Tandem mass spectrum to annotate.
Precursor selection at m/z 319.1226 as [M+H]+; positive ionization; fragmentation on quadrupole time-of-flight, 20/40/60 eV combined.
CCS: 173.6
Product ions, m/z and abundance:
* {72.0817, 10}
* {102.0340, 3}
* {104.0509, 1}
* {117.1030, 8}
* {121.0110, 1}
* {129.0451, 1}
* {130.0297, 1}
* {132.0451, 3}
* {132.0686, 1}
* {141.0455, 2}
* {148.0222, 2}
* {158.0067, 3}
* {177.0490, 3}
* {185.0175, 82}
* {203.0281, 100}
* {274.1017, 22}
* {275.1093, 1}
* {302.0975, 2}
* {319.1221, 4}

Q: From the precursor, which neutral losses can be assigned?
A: CH3NO (formamide (or NH3 + CO)) to 274.1017
Q: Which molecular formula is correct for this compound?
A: C15H18N4O2S
Q: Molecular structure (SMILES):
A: CC(C)C(NC(=O)Nc1csnc1-c1ccccc1)C(N)=O
Q: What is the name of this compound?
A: (2S)-3-methyl-2-{[(3-phenyl-1,2-thiazol-4-yl)carbamoyl]amino}butanamide
